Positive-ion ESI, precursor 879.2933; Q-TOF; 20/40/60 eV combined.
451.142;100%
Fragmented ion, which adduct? [2M+Na]+
Neutral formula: C21H24N4O4S
